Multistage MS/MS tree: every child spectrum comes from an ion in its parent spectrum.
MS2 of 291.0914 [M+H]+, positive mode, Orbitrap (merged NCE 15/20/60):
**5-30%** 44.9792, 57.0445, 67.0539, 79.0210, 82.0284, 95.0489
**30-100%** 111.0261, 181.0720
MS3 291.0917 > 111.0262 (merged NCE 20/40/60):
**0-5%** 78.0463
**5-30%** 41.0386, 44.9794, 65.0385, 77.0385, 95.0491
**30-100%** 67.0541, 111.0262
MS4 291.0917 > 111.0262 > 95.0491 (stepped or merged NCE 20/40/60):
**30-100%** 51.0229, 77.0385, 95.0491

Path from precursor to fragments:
C13H15N4O2S+ -(C7H8N4O2)-> C6H7S+
1. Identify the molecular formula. C13H14N4O2S
2. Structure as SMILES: N#Cc1c(NC(C)c2ccsc2)n(C)c(=O)n(C)c1=O
